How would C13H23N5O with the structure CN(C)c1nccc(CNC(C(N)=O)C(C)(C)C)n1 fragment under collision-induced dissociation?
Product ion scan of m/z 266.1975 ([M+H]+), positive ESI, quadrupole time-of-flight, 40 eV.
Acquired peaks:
# ProductMz|Intensity|ion
70.0657|0.04|C4H8N+
84.0812|0.03|C5H10N+
85.0890|0.11|C5H11N+
93.0450|0.04|C5H5N2+
94.0529|0.10|C5H6N2+
95.0604|0.04|C5H7N2+
108.0686|0.03|C6H8N2+
109.0764|0.04|C6H9N2+
122.0720|0.10|C6H8N3+
124.0874|0.22|C6H10N3+
136.0877|0.34|C7H10N3+
137.0947|1.00|
151.0982|0.17|C7H11N4+
151.1230|0.03|
152.1059|0.13|
153.1140|0.24|C7H13N4+
179.1295|0.04|C9H15N4+
189.1266|0.04|
204.1504|0.13|C12H18N3+
221.1771|0.69|C12H21N4+
Collision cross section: 159.2
